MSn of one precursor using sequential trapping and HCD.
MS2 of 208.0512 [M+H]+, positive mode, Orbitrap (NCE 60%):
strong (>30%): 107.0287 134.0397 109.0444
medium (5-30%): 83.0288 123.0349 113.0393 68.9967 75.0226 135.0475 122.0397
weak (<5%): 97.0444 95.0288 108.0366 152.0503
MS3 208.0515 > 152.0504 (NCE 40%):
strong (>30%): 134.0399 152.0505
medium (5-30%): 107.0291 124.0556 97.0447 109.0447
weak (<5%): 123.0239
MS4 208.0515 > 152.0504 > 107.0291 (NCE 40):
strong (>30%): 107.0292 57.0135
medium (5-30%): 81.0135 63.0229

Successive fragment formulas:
C9H7FN3O2+ -(CN2O)-> C8H7FNO+ -(CH3NO)-> C7H4F+
Candidate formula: C9H6FN3O2
Annotation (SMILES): O=C(O)c1cn(-c2ccc(F)cc2)nn1
Assigned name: 1-(4-fluorophenyl)-1H-1,2,3-triazole-4-carboxylic acid
